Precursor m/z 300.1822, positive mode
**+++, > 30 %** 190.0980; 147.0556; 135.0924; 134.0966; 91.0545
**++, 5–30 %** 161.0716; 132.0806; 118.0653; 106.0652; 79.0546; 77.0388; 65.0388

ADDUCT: [M+H]+
FORMULA: C16H21N5O
FRAGMENTS: 190.0980 C10H12N3O+, 147.0556 C8H7N2O+, 135.0924 C8H11N2+, 134.0966 C9H12N+, 118.0653 C8H8N+, 91.0545 C7H7+, 79.0546 C6H7+, 77.0388 C6H5+
GROUPS: amide, tertiary amine, pyridine, piperidine, pyrazole
SMILES: NC(=O)c1cc(C2CCCN(CCc3ccccn3)C2)n[nH]1
INSTRUMENT: Bruker timsTOF Pro 2
COLLISION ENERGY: 60 eV
CCS: 168.8
